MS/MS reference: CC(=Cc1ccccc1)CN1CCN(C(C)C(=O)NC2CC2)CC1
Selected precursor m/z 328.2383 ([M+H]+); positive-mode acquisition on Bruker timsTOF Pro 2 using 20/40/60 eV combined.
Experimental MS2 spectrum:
Peak m/z & height & annotation \\
84.068 & 27 & C4H8N2+ \\
91.054 & 546 & C7H7+ \\
111.092 & 46 & C6H11N2+ \\
113.108 & 26 & C6H13N2+ \\
115.054 & 54 & C9H7+ \\
116.062 & 116 & C9H8+ \\
129.070 & 90 & C10H9+ \\
131.086 & 999 & C10H11+ \\
196.145 & 81 & C10H18N3O+ \\
243.186 & 50 & C16H23N2+ \\
328.239 & 276 & C20H30N3O+ \\
